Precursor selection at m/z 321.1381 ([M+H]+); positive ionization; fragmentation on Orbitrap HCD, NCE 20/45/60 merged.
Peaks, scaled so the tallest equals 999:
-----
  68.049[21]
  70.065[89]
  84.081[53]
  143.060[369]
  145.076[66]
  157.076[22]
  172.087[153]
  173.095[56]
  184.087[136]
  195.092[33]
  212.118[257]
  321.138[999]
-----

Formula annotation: C15H20N4O2S
Any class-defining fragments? 70.065 = pyrrolinium (proline/pyrrolidine immonium)
Best-matching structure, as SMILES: Cc1nc2ccccc2nc1N1CCC(N(C)S(C)(=O)=O)C1
